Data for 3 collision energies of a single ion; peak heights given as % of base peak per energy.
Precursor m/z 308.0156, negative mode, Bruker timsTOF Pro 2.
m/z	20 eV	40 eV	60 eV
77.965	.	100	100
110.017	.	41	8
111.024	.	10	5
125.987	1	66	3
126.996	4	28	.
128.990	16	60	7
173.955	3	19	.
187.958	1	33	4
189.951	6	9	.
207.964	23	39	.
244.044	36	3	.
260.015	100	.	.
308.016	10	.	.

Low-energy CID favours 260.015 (C10H11ClNO3S-), whereas high-energy CID favours 77.965 (NO2S-).
adduct: [M-H]-
formula: C11H13ClFNO4S
smiles: CC(C)C(NS(=O)(=O)c1c(F)cccc1Cl)C(=O)O
